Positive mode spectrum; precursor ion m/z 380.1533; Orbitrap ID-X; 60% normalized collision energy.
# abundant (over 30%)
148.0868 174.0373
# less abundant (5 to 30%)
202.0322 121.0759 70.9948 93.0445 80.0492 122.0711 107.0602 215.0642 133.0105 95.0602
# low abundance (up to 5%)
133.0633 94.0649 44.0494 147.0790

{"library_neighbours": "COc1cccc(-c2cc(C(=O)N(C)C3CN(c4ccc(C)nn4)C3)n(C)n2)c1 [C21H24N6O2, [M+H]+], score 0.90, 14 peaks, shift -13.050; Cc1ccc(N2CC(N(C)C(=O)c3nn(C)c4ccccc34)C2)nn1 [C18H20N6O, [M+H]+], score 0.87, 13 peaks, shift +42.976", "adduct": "[M+H]+", "candidate_formulas": "C15H21F4N5S (+1.7 ppm), C20H21N5OS (-1.7 ppm), C19H25NO5S (+1.8 ppm), C10H26ClN5O8 (-2.6 ppm), C12H19F6N5O2 (+4.6 ppm); 44 CHNOPSFCl formulas within 5 ppm", "formula": "C20H21N5OS", "precursor_ion": "C20H22N5OS+", "smiles": "Cc1ccc(N2CC(N(C)C(=O)c3sc(-c4ccccc4)nc3C)C2)nn1"}
